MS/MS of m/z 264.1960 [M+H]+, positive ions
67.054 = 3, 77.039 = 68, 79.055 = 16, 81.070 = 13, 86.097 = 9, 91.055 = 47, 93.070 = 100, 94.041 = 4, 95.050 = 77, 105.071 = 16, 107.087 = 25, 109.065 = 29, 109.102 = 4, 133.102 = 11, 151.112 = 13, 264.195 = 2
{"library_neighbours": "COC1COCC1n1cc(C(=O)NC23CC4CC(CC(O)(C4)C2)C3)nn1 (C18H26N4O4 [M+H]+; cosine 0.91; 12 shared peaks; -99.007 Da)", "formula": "C16H25NO2", "rdbe": "5", "smiles": "O=C(N1CCCCC1)C12CC3CC(CC(O)(C3)C1)C2", "name": "3-(piperidine-1-carbonyl)adamantan-1-ol", "instrument": "Bruker timsTOF Pro 2", "collision_energy": "60 eV", "ccs": "160.3"}
